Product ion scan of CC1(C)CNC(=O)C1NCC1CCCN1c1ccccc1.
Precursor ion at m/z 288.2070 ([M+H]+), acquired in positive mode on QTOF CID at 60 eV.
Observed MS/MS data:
{"peak_list": {"77.039": [84, "C6H5+"], "104.050": [100, "C7H6N+"], "106.066": [24, "C7H8N+"], "118.066": [47, "C8H8N+"], "130.066": [52, "C9H8N+"], "132.081": [56, "C9H10N+"], "158.097": [39, "C11H12N+"], "160.113": [36, "C11H14N+"]}}
Ion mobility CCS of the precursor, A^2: 166.6
